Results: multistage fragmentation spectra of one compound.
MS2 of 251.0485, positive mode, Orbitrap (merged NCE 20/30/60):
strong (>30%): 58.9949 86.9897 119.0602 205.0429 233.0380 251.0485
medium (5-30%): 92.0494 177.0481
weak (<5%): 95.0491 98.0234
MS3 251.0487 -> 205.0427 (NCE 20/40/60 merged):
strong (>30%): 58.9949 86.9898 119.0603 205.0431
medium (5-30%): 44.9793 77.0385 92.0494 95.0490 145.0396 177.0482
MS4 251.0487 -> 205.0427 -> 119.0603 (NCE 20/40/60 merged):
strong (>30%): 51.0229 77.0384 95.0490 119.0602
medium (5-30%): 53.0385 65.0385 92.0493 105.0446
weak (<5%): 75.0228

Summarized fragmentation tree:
C11H11N2O3S+ -(CH2O2)-> C10H9N2OS+ -(C3H2OS)-> C7H7N2+
Question: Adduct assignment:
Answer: [M+H]+
Question: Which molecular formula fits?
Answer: C11H10N2O3S
Question: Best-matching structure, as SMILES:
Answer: O=C(O)CC1SC(Nc2ccccc2)=NC1=O
